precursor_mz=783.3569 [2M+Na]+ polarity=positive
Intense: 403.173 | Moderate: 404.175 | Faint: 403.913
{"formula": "C21H24N4O3", "instrument": "Bruker timsTOF Pro 2", "collision_energy": "40 eV", "ccs": "281.0"}
